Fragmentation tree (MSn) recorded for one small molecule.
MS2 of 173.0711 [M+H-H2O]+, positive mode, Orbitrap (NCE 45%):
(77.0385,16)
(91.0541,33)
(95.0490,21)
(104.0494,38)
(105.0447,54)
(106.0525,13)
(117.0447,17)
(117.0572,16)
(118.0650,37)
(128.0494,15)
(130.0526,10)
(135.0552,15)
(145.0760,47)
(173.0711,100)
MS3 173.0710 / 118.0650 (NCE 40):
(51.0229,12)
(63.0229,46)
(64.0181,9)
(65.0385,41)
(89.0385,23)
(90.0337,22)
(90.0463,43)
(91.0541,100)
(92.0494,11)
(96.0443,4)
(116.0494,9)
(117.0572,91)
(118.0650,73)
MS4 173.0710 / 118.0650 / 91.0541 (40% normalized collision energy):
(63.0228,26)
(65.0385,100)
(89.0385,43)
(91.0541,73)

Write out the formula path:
C10H9N2O+, minus C2HNO gives C8H8N+, minus CHN gives C7H7+
Q: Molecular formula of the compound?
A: C10H10N2O2
Q: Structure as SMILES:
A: Cc1cc(C)n2ccc(C(=O)O)c2n1
